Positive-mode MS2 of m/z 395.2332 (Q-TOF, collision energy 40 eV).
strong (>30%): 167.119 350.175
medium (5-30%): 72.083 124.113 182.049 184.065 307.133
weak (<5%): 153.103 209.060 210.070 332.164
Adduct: [M+H]+
Neutral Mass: 394.2248
Formula: C19H31ClN6O
Rdbe: 7
Groups: amide; tertiary amine; aniline nitrogen; piperidine; pyrrolidine; pyrimidine; aryl chloride
Smiles: CN(C)CCN1CCC(CNC(=O)c2nc(N3CCCC3)ncc2Cl)CC1
Name: 5-chloro-N-({1-[2-(dimethylamino)ethyl]piperidin-4-yl}methyl)-2-(pyrrolidin-1-yl)pyrimidine-4-carboxamide
